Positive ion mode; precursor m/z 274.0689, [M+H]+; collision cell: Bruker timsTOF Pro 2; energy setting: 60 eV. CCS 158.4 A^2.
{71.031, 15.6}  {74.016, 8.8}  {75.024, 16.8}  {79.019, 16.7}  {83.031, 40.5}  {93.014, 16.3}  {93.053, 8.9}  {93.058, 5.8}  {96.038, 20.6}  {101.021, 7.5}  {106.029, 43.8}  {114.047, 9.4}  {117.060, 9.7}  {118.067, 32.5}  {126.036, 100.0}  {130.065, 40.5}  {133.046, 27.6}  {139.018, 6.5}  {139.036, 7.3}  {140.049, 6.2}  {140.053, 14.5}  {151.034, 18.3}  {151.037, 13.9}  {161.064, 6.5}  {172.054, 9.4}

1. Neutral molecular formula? C12H10F3NO3
2. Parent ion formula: C12H11F3NO3+
3. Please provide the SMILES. FC1(F)CC(C(=O)Nc2ccc(C(=O)O)cc2F)C1
4. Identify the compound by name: 4-(3,3-difluorocyclobutaneamido)-3-fluorobenzoic acid
